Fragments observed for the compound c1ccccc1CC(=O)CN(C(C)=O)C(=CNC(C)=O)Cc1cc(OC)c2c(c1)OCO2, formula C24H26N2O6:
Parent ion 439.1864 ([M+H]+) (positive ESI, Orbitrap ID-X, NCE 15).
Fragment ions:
strong (>30%): 380.150 [C22H22NO5+] 338.139 [C20H20NO4+]
weak (<5%): 397.176 [C22H25N2O5+] 379.166 [C22H23N2O4+] 337.131
